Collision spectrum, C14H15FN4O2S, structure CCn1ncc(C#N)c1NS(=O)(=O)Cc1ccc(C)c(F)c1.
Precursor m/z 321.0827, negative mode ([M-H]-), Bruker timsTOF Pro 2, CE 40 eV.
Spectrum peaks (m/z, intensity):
strong (>30%): 119.037 [C5H3N4-] 134.060
medium (5-30%): 90.010 [C4N3-] 92.026 [C4H2N3-] 106.028 107.036 [C4H3N4-]
weak (<5%): 91.017 91.030 [C5H3N2-] 133.051 [C6H5N4-]
CCS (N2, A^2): 170.9
